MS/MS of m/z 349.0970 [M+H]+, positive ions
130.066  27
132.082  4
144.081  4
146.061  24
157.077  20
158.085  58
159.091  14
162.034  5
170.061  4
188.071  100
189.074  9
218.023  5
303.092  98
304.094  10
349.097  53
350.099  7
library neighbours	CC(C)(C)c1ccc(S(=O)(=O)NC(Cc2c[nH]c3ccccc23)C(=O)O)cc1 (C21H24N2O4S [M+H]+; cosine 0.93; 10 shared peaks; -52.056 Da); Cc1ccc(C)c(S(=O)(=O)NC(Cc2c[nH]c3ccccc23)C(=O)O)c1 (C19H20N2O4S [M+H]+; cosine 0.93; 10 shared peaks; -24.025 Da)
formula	C15H16N4O4S
fragments	303.092 C14H15N4O2S+; 218.023 C6H8N3O4S+; 188.071 C11H10NO2+; 158.085 C10H10N2+; 157.077 C10H9N2+; 144.081 C10H10N+; 132.082 C9H10N+; 130.066 C9H8N+
groups	carboxylic acid, sulfonamide, benzene ring, indole, pyrazole
smiles	Cn1nccc1S(=O)(=O)NC(Cc1c[nH]c2ccccc12)C(=O)O
name	(2S)-3-(1H-indol-3-yl)-2-(1-methyl-1H-pyrazole-5-sulfonamido)propanoic acid
instrument	Bruker timsTOF Pro 2
collision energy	20 eV
ccs	172.7
